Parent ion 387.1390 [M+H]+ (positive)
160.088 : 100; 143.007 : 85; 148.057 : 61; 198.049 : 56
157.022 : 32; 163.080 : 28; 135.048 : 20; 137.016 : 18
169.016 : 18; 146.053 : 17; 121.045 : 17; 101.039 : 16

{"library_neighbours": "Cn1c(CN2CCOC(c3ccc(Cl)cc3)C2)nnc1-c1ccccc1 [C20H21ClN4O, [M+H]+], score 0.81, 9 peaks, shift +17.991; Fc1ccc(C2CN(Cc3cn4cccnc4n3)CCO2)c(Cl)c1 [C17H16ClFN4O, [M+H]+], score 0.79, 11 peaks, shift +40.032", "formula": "C20H20ClFN4O", "fragments": "198.049 C10H10ClFN+; 148.057 C9H7FN+; 143.007 C7H5ClF+", "groups": "tertiary amine, benzene ring, morpholine, aryl fluoride, aryl chloride", "smiles": "Cn1c(CN2CCOC(c3ccc(F)c(Cl)c3)C2)nnc1-c1ccccc1", "name": "2-(3-chloro-4-fluorophenyl)-4-[(4-methyl-5-phenyl-4H-1,2,4-triazol-3-yl)methyl]morpholine", "instrument": "Bruker timsTOF Pro 2", "collision_energy": "60 eV", "ccs": "189.8"}
